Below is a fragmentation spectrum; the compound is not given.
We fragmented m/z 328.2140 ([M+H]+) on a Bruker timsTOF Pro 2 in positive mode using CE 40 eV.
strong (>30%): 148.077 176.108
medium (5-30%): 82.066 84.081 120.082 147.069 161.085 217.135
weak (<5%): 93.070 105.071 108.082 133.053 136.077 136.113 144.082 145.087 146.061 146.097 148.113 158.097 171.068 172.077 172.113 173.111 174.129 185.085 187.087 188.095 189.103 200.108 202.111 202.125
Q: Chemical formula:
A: C18H25N5O
Q: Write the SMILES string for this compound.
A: CCN(C(=O)c1nnn(C2CCNCC2)c1C)c1cccc(C)c1
Q: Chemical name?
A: N-ethyl-5-methyl-N-(3-methylphenyl)-1-(piperidin-4-yl)-1H-1,2,3-triazole-4-carboxamide
